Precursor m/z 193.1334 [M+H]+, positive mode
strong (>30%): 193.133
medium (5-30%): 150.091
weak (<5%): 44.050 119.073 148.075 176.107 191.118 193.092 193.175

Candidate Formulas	C11H16N2O (-0.7 ppm)
Formula	C11H16N2O
Smiles	COc1cccc(N2CCNCC2)c1
Name	1-(3-Methoxyphenyl)piperazine
Instrument	Orbitrap ID-X
Collision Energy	NCE 20%
